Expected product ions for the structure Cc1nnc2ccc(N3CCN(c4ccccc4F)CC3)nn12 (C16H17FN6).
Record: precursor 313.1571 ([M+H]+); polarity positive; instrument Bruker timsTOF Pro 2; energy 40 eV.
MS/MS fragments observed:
++ (5-30%)	122.041 [C7H5FN+] / 124.056 [C7H7FN+] / 136.064 / 138.072 [C8H9FN+] / 150.072 [C9H9FN+] / 151.069 [C8H8FN2+] / 162.076 [C7H8N5+] / 176.094 [C8H10N5+] / 179.099 [C10H12FN2+] / 230.110
+++ (30-100%)	135.067 [C6H7N4+] / 313.158 [C16H18FN6+]
CCS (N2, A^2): 176.5
